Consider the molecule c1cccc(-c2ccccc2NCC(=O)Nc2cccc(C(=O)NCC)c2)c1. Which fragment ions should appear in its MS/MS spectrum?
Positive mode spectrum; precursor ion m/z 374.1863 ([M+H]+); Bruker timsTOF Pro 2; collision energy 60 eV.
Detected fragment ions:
> 165.070	100 (C13H9+)
> 180.081	43 (C13H10N+)
> 167.074	26 (C12H9N+)
> 181.089	26 (C13H11N+)
> 182.096	22 (C13H12N+)
> 115.055	5
> 141.070	5
> 155.086	4 (C12H11+)
> 164.063	4 (C13H8+)
> 153.070	3 (C12H9+)
> 94.066	3 (C6H8N+)
Collision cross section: 193.6
